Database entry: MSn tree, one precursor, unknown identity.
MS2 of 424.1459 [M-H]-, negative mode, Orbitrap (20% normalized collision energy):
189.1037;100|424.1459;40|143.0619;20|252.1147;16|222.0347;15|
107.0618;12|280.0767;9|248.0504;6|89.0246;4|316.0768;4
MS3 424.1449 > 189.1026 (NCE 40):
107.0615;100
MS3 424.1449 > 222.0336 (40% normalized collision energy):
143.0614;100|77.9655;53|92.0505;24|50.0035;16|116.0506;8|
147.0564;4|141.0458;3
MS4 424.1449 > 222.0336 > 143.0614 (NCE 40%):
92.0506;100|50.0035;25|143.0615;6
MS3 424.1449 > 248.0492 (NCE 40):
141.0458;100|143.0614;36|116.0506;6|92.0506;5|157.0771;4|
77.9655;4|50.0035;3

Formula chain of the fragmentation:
C21H22N5O3S- -(C10H9N3O2S)-> C11H13N2O-
C21H22N5O3S- -(C12H14N2O)-> C9H8N3O2S- -(HNO2S)-> C9H7N2-
C21H22N5O3S- -(C10H12N2O)-> C11H10N3O2S-
What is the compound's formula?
C21H23N5O3S
What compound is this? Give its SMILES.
Cc1ccc(NC(=O)C2CCCN(S(=O)(=O)c3cnn(-c4ccccc4)c3)C2)nc1
